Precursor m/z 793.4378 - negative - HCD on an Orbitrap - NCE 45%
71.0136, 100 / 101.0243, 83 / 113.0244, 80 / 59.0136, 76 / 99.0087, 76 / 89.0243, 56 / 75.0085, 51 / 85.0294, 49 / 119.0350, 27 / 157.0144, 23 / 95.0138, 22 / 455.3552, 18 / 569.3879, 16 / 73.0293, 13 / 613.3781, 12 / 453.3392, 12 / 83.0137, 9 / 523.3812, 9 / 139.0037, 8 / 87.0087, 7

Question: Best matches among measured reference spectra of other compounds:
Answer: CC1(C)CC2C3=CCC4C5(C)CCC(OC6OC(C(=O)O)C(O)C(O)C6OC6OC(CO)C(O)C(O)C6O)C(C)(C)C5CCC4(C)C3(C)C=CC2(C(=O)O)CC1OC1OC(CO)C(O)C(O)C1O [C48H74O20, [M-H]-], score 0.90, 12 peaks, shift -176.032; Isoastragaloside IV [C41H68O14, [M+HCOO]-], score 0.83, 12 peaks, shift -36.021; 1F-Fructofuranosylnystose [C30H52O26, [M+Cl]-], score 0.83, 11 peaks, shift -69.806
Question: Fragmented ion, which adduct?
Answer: [M-H]-
Question: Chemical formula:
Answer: C42H66O14
Question: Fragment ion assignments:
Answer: 113.0244 C5H5O3-; 101.0243 C4H5O3-; 99.0087 C4H3O3-; 89.0243 C3H5O3-; 85.0294 C4H5O2-; 75.0085 C2H3O3-; 71.0136 C3H3O2-; 59.0136 C2H3O2-
Question: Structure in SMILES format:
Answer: CC1(C)CCC2(C(=O)O)CCC3(C)C(=CCC4C5(C)CCC(OC6OC(C(=O)O)C(O)C(O)C6OC6OC(CO)C(O)C(O)C6O)C(C)(C)C5CCC43C)C2C1
Question: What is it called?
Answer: Zingibroside R1
Question: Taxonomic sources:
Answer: Hedera taurica, Panax japonicus
